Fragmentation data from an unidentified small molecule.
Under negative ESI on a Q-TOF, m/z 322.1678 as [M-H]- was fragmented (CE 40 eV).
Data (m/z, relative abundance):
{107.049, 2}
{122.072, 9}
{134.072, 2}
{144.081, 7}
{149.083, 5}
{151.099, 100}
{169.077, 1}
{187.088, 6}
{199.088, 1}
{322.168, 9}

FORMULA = C18H21N5O
SMILES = Cc1ccc2[nH]c(C(=O)N3CCC(c4nnc[nH]4)CC3)cc2c1C
NAME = 4,5-dimethyl-2-[4-(4H-1,2,4-triazol-3-yl)piperidine-1-carbonyl]-1H-indole
